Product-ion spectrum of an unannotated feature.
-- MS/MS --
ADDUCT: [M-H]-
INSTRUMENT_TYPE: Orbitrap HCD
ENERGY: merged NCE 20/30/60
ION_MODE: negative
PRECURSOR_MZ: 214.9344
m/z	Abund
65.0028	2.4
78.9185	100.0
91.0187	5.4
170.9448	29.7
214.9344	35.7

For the [M-H]- case the neutral comes to 214.9344 + 1.0073 = 215.9417 Da.
Elemental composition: C7H5BrO3, -2.5 ppm, RDBE 5.
Interpretation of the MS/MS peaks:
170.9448 C6H4BrO-, loss of carbon dioxide (CO2)
91.0187 C6H3O-, loss of CHBrO2
78.9185 Br-, loss of C7H4O3; bromide
Substructures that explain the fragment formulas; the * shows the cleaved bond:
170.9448 *c1ccc(Br)c(O)c1
91.0187 *c1ccc(*)c(O)c1
Verdict: 4-Bromo-3-hydroxybenzoic acid, formula C7H5BrO3, SMILES c1cc(C(=O)O)cc(O)c1Br.
Which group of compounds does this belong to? Benzoic acids and derivatives
